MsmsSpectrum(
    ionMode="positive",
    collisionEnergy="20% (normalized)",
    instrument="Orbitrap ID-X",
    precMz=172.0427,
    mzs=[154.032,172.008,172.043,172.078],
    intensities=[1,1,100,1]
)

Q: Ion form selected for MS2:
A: [M+H]+
Q: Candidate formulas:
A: C7H9NO2S (+0.1 ppm), C5H3F2N5 (-1.3 ppm)
Q: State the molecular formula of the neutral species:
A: C7H9NO2S
Q: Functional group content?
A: carboxylic acid; thiazole
Q: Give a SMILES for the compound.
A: CC(C)c1nc(C(=O)O)cs1
